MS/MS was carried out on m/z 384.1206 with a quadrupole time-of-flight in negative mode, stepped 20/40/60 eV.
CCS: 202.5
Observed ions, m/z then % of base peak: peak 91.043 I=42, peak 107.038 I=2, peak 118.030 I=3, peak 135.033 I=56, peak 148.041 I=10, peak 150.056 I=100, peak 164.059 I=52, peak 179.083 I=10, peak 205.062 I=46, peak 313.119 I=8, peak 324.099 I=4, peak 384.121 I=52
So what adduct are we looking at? [M-H]-
Assigned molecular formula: C19H19N3O6
What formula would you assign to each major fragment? 205.062 C10H9N2O3-; 164.059 C8H8N2O2-; 150.056 C8H8NO2-; 135.033 C7H5NO2-; 91.043 C6H5N-
Which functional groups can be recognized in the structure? ester, amide, methoxy, benzene ring
Propose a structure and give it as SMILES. CNC(=O)c1ccc(OC)c(NC(=O)C(=O)Nc2ccc(C(=O)OC)cc2)c1
